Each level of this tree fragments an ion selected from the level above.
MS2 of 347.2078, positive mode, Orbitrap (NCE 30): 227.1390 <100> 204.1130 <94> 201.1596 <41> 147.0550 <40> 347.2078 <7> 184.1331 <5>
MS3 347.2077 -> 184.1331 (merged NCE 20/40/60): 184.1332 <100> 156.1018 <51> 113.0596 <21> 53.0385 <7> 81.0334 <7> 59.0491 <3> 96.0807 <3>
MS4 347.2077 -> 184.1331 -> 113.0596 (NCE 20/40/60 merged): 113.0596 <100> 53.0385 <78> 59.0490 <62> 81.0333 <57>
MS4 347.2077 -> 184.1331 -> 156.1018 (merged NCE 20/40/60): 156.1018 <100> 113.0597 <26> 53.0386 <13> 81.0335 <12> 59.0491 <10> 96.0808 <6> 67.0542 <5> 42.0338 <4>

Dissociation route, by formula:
C18H27N4O3+ -(C8H9N3O)-> C10H18NO2+ -(C4H9N)-> C6H9O2+
C18H27N4O3+ -(C8H9N3O)-> C10H18NO2+ -(C2H4)-> C8H14NO2+
ADDUCT	[M+H]+
FORMULA	C18H26N4O3
SMILES	COC(=O)C1CCN(CCCNC(=O)c2cc3c(ccn3C)[nH]2)CC1
